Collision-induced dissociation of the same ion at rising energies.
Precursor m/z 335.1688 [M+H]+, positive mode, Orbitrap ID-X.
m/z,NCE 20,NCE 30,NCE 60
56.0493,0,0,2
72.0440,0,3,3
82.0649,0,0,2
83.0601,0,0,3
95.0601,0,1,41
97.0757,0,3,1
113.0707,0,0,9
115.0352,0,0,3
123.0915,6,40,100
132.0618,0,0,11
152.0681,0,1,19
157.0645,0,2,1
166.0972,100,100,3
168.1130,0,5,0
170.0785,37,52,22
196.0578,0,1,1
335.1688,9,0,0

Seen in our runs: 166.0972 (C8H12N3O+) tops the low-energy scan, 123.0915 (C7H11N2+) tops the high-energy scan.
FRAGMENTS	170.0785 C6H11F3NO+; 166.0972 C8H12N3O+; 152.0681 C6H9F3N+; 132.0618 C6H8F2N+; 123.0915 C7H11N2+; 95.0601 C5H7N2+
FORMULA	C14H21F3N4O2
SMILES	Cc1cc(CC(C)NC(=O)N2CCC(O)(C(F)(F)F)CC2)n[nH]1
